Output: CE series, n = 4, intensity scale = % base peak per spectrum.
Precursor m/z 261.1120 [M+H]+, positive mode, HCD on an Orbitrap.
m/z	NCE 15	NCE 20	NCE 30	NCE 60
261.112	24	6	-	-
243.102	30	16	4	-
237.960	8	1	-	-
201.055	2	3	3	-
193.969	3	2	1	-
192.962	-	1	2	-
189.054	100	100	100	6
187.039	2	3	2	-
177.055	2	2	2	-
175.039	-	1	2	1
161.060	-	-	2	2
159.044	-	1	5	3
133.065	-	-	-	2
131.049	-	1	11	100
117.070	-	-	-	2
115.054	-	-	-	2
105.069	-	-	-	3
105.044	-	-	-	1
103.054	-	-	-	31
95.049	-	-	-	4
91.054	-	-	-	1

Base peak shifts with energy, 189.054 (C11H9O3+) first, then 131.049 (C9H7O+) at the top of the ramp.
1. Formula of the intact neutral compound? C15H16O4
2. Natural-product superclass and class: Shikimates and Phenylpropanoids > Coumarins
3. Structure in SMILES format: COc1ccc2ccc(=O)oc2c1CC(=O)C(C)C
4. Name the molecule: Isomeranzin
